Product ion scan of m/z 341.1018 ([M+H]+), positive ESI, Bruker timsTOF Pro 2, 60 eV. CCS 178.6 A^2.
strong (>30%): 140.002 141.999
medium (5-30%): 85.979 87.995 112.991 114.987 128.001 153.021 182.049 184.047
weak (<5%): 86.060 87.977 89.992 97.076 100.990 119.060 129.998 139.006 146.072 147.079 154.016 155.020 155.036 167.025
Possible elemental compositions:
C13H9FN10O (+0.1 ppm), C14H17ClN4O4 (+2.0 ppm), C20H20OS2 (-3.0 ppm), C20H17FO2S (+3.5 ppm), C11H21Cl2F3N2O2 (+3.8 ppm); 92 CHNOPSFCl formulas within 10 ppm
Which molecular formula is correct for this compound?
C14H17ClN4O4
Proposed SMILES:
O=C(O)C1COCCN1C(=O)c1nc(N2CCCC2)ncc1Cl
Name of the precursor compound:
4-[5-chloro-2-(pyrrolidin-1-yl)pyrimidine-4-carbonyl]morpholine-3-carboxylic acid
